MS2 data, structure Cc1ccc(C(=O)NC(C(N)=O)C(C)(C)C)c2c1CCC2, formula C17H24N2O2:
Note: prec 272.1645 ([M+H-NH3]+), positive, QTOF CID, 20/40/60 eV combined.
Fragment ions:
>30% | 159.0809
5-30% | 131.0858; 91.0547; 116.0624; 115.0545; 129.0700
<5% | 244.1697
